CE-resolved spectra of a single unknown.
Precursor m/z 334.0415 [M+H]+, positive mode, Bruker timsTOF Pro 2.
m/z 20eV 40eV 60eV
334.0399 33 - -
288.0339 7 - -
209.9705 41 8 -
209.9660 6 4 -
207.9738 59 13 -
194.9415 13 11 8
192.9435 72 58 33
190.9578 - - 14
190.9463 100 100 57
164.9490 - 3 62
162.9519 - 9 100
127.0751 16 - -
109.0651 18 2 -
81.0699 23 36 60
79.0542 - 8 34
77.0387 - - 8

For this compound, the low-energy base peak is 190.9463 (C7H2Cl2FO+) and the high-energy base peak is 162.9519 (C6H2Cl2F+).
Elemental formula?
C14H14Cl2FNO3
2D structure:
O=C(NC1CCC(C(=O)O)CC1)c1cc(F)c(Cl)cc1Cl
